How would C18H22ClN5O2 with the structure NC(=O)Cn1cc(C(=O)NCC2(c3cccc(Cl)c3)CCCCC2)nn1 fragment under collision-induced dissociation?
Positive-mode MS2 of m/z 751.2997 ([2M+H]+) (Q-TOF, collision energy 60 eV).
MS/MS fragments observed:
mz,intensity,formula
348.147,129,
180.022,75,C9H7ClNO+
139.032,220,C8H8Cl+
125.036,999,
125.016,440,C7H6Cl+
99.056,121,
97.041,217,
95.087,119,C7H11+
Ion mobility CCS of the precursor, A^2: 267.2
